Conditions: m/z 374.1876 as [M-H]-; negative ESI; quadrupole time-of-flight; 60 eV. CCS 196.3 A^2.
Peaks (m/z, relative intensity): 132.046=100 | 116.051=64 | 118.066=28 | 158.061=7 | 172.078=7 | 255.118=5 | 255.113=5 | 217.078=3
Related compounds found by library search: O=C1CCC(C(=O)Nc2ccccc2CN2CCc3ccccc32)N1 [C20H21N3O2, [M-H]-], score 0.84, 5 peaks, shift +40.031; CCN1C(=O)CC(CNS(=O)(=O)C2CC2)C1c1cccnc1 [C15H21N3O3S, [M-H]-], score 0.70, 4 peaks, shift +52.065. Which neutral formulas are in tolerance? C23H25N3O2 (+0.5 ppm), C12H30FN5O5S (-0.8 ppm), C12H25N9O5 (-8.0 ppm); 59 CHNOPSFCl formulas within 10 ppm. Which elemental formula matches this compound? C23H25N3O2. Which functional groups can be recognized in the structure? amide; lactam; aniline nitrogen; benzene ring. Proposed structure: O=C(Nc1ccccc1CN1CCc2ccccc21)C1CC(=O)N(C2CC2)C1.
